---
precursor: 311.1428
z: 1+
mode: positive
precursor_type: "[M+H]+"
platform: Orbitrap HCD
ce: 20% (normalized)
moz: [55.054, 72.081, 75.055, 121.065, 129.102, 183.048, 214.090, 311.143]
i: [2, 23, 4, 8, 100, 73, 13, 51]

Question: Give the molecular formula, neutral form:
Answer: C15H22N2O3S
Question: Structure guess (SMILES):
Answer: c1(S(C)(=O)=O)ccc(C(C)N(C)C(=O)NC2CCC2)cc1
